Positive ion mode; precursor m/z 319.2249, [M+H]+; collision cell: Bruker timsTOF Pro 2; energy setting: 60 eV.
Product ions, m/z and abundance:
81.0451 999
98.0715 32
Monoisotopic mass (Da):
318.2168
Determine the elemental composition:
C16H26N6O
Assign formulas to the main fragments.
98.0715 C4H8N3+; 81.0451 C4H5N2+
How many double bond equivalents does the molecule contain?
7
Canonical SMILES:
c1(CN2CCCC(O)(Cc3nncn3C)C2)ccnn1C(C)C
